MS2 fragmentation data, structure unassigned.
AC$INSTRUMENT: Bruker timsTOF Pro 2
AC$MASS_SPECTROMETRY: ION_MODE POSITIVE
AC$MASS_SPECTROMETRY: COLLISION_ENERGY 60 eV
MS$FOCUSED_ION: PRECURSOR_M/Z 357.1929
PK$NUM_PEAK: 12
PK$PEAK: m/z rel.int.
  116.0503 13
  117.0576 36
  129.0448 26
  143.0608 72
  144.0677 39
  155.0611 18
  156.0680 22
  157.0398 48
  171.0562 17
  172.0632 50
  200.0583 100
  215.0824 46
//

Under [M+H]+, neutral M equals 357.1929 - 1.0073 = 356.1856 Da.
Considering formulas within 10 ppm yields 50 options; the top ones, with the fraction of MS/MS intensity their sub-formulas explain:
C19H24N4O3 +2.2 ppm, 100%
C17H21FN8 -4.8 ppm, 100%
C13H25N8O2P +5.1 ppm, 62%
C19H24F4N2 -5.4 ppm, 96%
C16H28N4O3S -7.3 ppm, 66%
Tied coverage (C19H24N4O3 / C17H21FN8). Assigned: C19H24N4O3 | +2.2 ppm | RDBE 10
Taking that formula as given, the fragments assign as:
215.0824 C12H11N2O2+, loss of C7H14N2O
200.0583 C11H8N2O2+, loss of C8H17N2O
172.0632 C10H8N2O+, loss of C9H17N2O2
171.0562 C10H7N2O+, loss of C9H18N2O2
156.0680 C10H8N2+, loss of C9H17N2O3
155.0611 C10H7N2+, loss of C9H18N2O3
143.0608 C9H7N2+, loss of C10H18N2O3
117.0576 C8H7N+, loss of C11H18N3O3
116.0503 C8H6N+, loss of C11H19N3O3
Fragment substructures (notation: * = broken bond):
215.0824 *C(=O)c1ccn(-c2cc(C)ccc2OC)n1
156.0680 *c1ccn(-c2cc(C)ccc2*)n1
155.0611 *c1ccn(-c2cc(C)ccc2*)n1
Record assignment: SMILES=C(=O)(c1ccn(-c2cc(C)ccc2OC)n1)N1CC(C(N)=O)CCC1C; formula=C19H24N4O3
